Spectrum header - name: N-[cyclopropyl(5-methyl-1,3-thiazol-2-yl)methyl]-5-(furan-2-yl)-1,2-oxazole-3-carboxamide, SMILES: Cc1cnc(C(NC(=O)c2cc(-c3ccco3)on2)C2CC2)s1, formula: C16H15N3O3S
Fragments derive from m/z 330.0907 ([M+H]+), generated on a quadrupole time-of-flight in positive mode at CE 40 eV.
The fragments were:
(73.011 3); (112.022 9) C5H6NS+; (118.066 3); (119.073 4); (137.030 45) C7H7NS+
(139.027 3); (150.038 59) C8H8NS+; (152.054 100) C8H10NS+; (154.049 5)
CCS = 178.6
